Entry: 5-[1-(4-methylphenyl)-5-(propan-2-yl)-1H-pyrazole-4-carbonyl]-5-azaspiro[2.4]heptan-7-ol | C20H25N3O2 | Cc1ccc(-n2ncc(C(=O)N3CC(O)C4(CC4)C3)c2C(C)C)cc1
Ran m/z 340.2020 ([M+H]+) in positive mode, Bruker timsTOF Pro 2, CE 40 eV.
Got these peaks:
#m/z	rel. int.
118.0658	118
160.1127	182
185.0718	64
199.1234	68
211.0873	120
212.0946	116
227.1181	1000
340.2024	127
Collision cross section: 187.9
